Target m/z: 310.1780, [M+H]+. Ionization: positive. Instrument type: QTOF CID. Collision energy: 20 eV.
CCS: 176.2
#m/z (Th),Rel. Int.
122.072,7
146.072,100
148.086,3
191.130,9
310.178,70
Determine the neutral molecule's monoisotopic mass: 309.1702. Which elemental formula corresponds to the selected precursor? C16H20N7+. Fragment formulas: 191.130 C10H15N4+, 146.072 C8H8N3+, 122.072 C6H8N3+. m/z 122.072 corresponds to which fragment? C6H8N3+. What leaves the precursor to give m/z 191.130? C6H5N3. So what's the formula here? C16H19N7. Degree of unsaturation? 11. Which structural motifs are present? tertiary amine, nitrile, pyridine, piperazine, pyrimidine. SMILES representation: N#Cc1cccnc1NCCN1CCN(c2ncccn2)CC1.
